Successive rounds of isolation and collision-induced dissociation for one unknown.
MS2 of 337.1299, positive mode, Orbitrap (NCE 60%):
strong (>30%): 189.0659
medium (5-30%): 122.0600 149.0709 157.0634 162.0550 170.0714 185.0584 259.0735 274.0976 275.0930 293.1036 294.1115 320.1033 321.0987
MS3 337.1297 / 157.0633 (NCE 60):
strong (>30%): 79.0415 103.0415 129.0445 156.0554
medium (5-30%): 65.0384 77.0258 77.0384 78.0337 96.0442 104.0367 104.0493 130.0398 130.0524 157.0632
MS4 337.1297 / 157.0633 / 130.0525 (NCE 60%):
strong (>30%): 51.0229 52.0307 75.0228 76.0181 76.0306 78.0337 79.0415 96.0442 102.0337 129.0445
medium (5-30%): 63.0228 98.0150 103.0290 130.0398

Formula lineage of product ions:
C18H17N4O3+, minus C9H10NO3 gives C9H7N3+, minus CHN gives C8H6N2+
1. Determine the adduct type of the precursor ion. [M+H]+
2. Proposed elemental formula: C18H16N4O3
3. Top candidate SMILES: COc1ccc(Nc2nccc(Nc3cccc(C(=O)O)c3)n2)cc1
